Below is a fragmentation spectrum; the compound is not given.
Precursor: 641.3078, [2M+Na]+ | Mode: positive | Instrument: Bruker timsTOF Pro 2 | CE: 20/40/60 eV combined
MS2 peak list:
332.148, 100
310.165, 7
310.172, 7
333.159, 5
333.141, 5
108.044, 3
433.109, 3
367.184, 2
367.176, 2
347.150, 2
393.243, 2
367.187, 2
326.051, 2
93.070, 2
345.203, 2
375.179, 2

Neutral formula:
C17H19N5O
Output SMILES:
Cc1nnc2n1CC(NC(=O)CCc1ccc(C#N)cc1)CC2
